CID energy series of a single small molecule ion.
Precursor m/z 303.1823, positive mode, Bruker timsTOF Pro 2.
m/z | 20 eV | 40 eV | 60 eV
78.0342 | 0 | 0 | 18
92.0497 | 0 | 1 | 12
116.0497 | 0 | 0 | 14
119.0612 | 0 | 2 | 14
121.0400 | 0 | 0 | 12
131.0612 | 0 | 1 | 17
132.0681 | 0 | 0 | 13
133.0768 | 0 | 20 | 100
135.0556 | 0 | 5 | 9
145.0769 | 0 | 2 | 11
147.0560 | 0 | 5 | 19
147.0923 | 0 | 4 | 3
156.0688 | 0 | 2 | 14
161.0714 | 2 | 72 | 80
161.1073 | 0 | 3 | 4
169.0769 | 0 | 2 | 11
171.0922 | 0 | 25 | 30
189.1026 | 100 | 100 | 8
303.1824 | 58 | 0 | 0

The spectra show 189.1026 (C11H13N2O+) as the strongest signal at low energy, with 133.0768 (C8H9N2+) taking its place at high energy.
Q: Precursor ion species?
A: [M+H]+
Q: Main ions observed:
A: 189.1026 C11H13N2O+; 171.0922 C11H11N2+; 169.0769 C11H9N2+; 161.0714 C9H9N2O+; 156.0688 C10H8N2+; 147.0560 C8H7N2O+; 145.0769 C9H9N2+; 133.0768 C8H9N2+
Q: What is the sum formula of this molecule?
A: C16H22N4O2
Q: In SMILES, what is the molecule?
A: NC(=O)C1CCN(C(=O)c2cccnc2N2CCCCC2)C1
Q: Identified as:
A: 1-[2-(piperidin-1-yl)pyridine-3-carbonyl]pyrrolidine-3-carboxamide
